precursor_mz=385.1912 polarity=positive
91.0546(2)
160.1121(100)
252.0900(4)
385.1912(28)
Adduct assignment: [M+H]+. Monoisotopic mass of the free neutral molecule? 384.1838. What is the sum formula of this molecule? C25H24N2O2. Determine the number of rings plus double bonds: 15. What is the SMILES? O=C(c1ccccc1)c1ccccc1NC(=O)C1CCCN1Cc1ccccc1. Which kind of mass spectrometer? Orbitrap ID-X. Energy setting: NCE 20%.
